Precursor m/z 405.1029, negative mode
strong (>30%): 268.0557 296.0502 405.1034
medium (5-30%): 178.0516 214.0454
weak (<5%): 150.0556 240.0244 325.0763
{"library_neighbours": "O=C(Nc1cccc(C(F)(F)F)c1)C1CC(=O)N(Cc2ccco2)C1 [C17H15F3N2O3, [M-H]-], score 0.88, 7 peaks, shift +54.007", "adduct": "[M-H]-", "formula": "C21H18N4O3S", "precursor_ion": "C21H17N4O3S-", "fragments": "296.0502 C15H10N3O2S-; 268.0557 C14H10N3OS-; 214.0454 C11H8N3S-; 178.0516 C9H8NO3-", "smiles": "O=C(Nc1ccc(-c2cn3ccsc3n2)cc1)C1CC(=O)N(Cc2ccco2)C1", "instrument": "Bruker timsTOF Pro 2", "collision_energy": "stepped 20/40/60 eV", "ccs": "210.9"}
